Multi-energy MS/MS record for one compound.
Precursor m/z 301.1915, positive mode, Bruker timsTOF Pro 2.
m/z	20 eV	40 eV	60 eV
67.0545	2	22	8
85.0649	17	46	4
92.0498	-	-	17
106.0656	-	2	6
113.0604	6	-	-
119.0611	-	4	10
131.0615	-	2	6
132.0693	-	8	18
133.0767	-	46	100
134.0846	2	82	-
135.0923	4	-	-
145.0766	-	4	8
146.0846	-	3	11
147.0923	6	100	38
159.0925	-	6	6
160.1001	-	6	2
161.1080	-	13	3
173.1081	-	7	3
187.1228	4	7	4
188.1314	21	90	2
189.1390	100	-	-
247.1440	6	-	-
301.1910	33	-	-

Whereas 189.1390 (C12H17N2+) is the most intense fragment under gentle conditions, 133.0767 (C8H9N2+) prevails under harsh ones.
1. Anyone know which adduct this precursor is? [M+H]+
2. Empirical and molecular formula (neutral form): C18H24N2O2
3. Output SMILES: O=C(C1CCOCC1)N1CCN(CC2CC2)c2ccccc21
